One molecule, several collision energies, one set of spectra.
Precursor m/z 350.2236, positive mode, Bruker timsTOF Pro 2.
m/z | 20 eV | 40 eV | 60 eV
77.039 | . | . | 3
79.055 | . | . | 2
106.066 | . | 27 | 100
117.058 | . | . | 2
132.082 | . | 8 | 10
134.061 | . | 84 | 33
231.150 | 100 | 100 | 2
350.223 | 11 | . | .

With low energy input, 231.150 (C14H19N2O+) is the prominent product ion; with high energy input, 106.066 (C7H8N+) is.
- Give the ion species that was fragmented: [M+H]+
- Which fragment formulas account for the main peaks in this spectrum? 231.150 C14H19N2O+, 134.061 C8H8NO+, 132.082 C9H10N+, 106.066 C7H8N+
- What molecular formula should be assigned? C22H27N3O
- Structure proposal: c1ccc2c(c1)N(CC1CCN(Cc3ccc(C(N)=O)cc3)CC1)CC2
